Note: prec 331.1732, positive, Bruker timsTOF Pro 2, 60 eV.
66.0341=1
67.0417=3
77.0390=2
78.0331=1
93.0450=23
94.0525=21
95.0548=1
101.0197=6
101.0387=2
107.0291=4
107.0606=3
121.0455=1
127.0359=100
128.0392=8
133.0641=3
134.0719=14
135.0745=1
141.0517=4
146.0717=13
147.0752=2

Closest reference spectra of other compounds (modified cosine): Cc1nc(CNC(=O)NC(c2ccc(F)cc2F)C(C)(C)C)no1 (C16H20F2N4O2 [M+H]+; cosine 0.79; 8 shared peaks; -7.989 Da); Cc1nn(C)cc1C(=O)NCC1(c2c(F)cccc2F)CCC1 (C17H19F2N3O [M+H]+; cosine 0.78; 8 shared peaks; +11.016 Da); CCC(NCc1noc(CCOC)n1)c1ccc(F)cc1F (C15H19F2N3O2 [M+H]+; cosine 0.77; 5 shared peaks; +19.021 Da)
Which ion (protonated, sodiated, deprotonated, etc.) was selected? [M+H]+
What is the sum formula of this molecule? C18H20F2N4
What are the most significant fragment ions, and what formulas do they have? 146.0717 C8H8N3+, 141.0517 C8H7F2+, 134.0719 C7H8N3+, 127.0359 C7H5F2+, 107.0291 C7H4F+
Anyone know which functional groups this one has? secondary amine, benzene ring, pyridine, aryl fluoride
What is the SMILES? CC(C)C(NCCc1nnc2ccccn12)c1ccc(F)c(F)c1
